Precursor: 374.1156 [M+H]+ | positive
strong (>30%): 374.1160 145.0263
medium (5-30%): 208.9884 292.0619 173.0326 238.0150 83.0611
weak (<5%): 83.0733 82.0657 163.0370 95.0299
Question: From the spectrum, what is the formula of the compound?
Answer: C16H18F3N3O2S
Question: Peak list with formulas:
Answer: 292.0619 C12H13F3NO2S+, 238.0150 C8H7F3NO2S+, 208.9884 C7H4F3O2S+, 145.0263 C7H4F3+, 83.0733 C5H9N+, 83.0611 C4H7N2+
Question: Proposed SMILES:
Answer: Cc1cncn1C1CCN(S(=O)(=O)c2ccc(C(F)(F)F)cc2)CC1
Question: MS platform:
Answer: Bruker timsTOF Pro 2
Question: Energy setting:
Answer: stepped 20/40/60 eV
Question: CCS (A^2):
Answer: 187.4
